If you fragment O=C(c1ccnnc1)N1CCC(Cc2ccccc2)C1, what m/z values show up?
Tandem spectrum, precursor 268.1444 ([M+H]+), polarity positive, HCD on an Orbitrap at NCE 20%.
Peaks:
tall (> 30 %): [160.112 268.145]
medium (5–30 %): [109.040]
